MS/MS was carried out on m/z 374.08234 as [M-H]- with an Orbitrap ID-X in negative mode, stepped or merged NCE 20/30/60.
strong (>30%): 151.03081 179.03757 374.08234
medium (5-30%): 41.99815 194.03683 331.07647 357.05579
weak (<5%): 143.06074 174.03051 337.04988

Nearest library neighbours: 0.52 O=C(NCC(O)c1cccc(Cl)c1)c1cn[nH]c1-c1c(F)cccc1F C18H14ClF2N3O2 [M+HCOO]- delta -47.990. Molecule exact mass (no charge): 375.0898. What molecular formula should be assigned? C17H15ClFN5O2. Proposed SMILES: CCc1nc2ccc(Cl)cn2c1C(=O)Nc1ccc(F)c(NC(N)=O)c1.
